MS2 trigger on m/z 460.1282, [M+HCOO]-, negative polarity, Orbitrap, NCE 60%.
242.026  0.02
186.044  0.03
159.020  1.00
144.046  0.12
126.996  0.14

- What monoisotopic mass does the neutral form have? 415.1299
- Predicted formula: C21H22ClN3O4
- Fragment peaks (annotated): 159.020 C8H3N2O2-; 144.046 C9H6NO-; 126.996 C6H4ClO-
- SMILES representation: CC(Oc1ccccc1Cl)C(=O)Nc1ccc2onc(CN3CCOCC3)c2c1
